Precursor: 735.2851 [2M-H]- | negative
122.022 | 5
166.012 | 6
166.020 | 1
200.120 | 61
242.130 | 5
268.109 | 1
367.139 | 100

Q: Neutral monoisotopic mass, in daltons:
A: 368.1460
Q: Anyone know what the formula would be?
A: C17H19F3N4O2
Q: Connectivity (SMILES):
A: FC(F)(F)CNC(=O)CC(=O)N1CCC(c2nc3ccccc3[nH]2)CC1
Q: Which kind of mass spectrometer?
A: Bruker timsTOF Pro 2
Q: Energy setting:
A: stepped 20/40/60 eV
Q: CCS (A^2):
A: 257.6
